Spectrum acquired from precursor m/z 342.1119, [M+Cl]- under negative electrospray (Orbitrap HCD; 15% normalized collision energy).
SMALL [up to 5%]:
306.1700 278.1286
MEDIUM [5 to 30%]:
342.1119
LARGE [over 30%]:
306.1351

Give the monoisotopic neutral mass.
307.1433
Molecular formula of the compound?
C17H17N5O
Write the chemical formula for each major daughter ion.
306.1351 C17H16N5O-
Functional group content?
amide, benzene ring
Annotated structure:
c1nnnn1-c1cccc(C(=O)Nc2ccc(C(C)C)cc2)c1
